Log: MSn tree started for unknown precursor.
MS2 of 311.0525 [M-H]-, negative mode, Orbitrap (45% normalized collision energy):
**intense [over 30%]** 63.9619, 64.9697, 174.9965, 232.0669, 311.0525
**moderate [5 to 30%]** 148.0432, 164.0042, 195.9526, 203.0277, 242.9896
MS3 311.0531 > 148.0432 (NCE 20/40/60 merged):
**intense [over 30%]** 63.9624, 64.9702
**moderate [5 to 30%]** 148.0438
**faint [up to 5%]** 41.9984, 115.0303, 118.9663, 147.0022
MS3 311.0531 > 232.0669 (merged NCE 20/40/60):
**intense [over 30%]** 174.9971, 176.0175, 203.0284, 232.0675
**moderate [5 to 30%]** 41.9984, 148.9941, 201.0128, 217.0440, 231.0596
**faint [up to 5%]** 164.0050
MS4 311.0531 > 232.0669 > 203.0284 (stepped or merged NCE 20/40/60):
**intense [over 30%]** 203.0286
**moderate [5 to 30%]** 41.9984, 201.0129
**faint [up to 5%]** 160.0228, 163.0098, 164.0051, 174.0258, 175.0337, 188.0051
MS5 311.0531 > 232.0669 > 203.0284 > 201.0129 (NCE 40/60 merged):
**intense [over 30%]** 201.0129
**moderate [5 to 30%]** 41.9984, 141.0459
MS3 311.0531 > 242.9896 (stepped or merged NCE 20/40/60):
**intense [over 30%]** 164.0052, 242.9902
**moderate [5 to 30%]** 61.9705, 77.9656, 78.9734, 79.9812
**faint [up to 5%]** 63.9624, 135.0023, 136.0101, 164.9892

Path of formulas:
C13H15N2O3S2- -(C8H5NOS)-> C5H10NO2S-
C13H15N2O3S2- -(C5H8)-> C8H7N2O3S2-
Question: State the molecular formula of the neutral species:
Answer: C13H16N2O3S2
Question: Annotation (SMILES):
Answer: C1CCC(NS(=O)(=O)c2ccc3c(c2)sc(=O)n3C)C1
